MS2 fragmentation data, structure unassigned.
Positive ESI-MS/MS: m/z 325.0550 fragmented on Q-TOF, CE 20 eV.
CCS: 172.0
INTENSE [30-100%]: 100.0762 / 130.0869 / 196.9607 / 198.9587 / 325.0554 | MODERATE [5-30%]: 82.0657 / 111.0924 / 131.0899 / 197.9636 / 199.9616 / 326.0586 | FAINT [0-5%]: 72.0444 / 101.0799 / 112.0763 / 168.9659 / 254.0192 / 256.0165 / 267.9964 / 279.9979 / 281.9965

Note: [M+H]+ assumed; M = 325.0550 - 1.0073 = 324.0477 Da.
Elemental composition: C14H17BrN2O2, +1.2 ppm, RDBE 7.
Main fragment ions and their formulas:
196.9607 C8H6BrO+, loss of C6H12N2O
112.0763 C6H10NO+, loss of C8H8BrNO
111.0924 C6H11N2+, loss of C8H7BrO2
100.0762 C5H10NO+, loss of C9H8BrNO
82.0657 C5H8N+, loss of C9H10BrNO2
72.0444 C3H6NO+, loss of C11H12BrNO
Interpreted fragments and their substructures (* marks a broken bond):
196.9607 *C(=O)c1cc(C)cc(Br)c1
112.0763 *CC(C*)C(=O)NCC
72.0444 *C(=O)NCC
Structure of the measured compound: 1-(3-bromo-5-methylbenzoyl)-N-ethylazetidine-3-carboxamide, C14H17BrN2O2, CCNC(=O)C1CN(C(=O)c2cc(C)cc(Br)c2)C1.
